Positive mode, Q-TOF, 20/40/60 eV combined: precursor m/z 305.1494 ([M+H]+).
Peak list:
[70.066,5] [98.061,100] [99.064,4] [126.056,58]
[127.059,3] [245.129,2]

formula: C16H20N2O4
smiles: COC(=O)C(Cc1ccccc1)NC(=O)CN1CCCC1=O
name: methyl (2R)-2-[2-(2-oxopyrrolidin-1-yl)acetamido]-3-phenylpropanoate
